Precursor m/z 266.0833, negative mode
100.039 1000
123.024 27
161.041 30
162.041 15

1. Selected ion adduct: [M-H]-
2. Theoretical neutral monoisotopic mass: 267.0907
3. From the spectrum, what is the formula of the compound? C13H14FNO4
4. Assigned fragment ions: 100.039 C4H6NO2-
5. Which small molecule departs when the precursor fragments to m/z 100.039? C9H7FO2
6. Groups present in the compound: carboxylic acid; amide; methoxy; benzene ring; aryl fluoride
7. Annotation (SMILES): COc1ccc(CC(=O)NC2(C(=O)O)CC2)cc1F
8. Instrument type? Bruker timsTOF Pro 2
9. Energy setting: 40 eV
10. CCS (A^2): 172.2
